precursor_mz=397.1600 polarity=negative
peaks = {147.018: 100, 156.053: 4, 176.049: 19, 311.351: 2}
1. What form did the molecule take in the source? [M-H]-
2. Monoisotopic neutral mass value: 398.1678
3. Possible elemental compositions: C17H21F3N6O2 (-1.3 ppm), C25H22F4 (+3.8 ppm), C15H23FN8O2S (+6.0 ppm), C27H26OS (-7.9 ppm); 118 CHNOPSFCl formulas within 10 ppm
4. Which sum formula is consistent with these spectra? C17H21F3N6O2
5. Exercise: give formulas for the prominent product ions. 147.018 C5H2F3N2-
6. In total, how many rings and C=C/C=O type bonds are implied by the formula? 9
7. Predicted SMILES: CC(C)n1cc(C2OCCC2NC(=O)NCc2cnc(C(F)(F)F)nc2)cn1
8. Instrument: Bruker timsTOF Pro 2
9. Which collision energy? 60 eV
10. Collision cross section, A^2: 192.8
